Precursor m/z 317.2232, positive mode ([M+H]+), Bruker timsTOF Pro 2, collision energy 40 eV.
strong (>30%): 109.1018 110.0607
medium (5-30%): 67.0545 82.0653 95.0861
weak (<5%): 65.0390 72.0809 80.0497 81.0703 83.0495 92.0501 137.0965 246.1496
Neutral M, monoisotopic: 316.2151. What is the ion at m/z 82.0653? C5H8N+. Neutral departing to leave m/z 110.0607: C13H21NO. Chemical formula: C19H28N2O2. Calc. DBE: 7. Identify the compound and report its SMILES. C1(CC(=O)NCC(c2ccco2)N2CCCC2)CC2CCC1C2.
